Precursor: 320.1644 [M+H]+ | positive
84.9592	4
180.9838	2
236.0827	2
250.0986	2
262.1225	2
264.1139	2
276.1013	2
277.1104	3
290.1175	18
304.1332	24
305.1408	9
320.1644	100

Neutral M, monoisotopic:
319.1572
Elemental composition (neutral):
C21H21NO2
What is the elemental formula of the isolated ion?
C21H22NO2+
Peak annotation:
305.1408 C20H19NO2+; 304.1332 C20H18NO2+; 290.1175 C19H16NO2+
What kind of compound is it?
Benzenoids > Phenanthrenes and derivatives
Moieties:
benzene ring; furan
Give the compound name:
Neosalvianen
Any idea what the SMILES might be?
Cc1nc2c(o1)c1c3c(ccc1c1occ(C)c21)C(C)(C)CCC3
Family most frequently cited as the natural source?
Lamiaceae
Which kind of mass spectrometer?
Orbitrap ID-X
Which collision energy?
merged NCE 20/60
